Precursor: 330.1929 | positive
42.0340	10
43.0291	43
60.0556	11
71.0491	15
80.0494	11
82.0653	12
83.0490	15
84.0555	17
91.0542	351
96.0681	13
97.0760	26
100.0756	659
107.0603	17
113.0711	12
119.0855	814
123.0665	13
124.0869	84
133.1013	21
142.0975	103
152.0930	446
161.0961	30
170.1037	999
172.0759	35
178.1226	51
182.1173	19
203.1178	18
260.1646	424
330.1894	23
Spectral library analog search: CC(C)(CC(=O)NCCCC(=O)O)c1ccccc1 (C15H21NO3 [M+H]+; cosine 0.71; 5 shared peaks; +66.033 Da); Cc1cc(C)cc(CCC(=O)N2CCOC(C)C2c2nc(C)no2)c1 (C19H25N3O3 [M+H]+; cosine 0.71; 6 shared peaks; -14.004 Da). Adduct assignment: [M+H]+. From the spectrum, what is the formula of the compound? C17H23N5O2. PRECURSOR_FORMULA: C17H24N5O2+. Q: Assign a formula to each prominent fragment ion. 260.1646 C16H22NO2+, 170.1037 C6H12N5O+, 152.0930 C6H10N5+, 119.0855 C9H11+, 100.0756 C5H10NO+. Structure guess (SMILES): n1nc(C2(O)CCN(C(=O)CC(CC)c3ccccc3)CC2)n[nH]1. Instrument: Orbitrap ID-X. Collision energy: NCE 30.
